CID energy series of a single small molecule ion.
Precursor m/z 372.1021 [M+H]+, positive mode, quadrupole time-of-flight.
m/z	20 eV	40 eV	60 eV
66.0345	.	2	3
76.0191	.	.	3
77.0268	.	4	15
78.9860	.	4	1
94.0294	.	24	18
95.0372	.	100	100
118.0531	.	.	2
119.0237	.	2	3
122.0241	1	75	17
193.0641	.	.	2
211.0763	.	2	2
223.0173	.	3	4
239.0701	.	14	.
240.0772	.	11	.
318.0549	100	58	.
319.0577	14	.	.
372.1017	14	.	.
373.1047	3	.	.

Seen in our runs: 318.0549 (C14H12N3O4S+) tops the low-energy scan, 95.0372 (C5H5NO+) tops the high-energy scan.
Which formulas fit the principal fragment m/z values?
318.0549 C14H12N3O4S+; 240.0772 C13H10N3O2+; 95.0372 C5H5NO+; 94.0294 C5H4NO+; 77.0268 C5H3N+
Composition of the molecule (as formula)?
C18H17N3O4S
Translate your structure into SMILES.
c1(S(C)(=O)=O)ccc(-c2noc(-c3ccnc(OC4CCC4)c3)n2)cc1
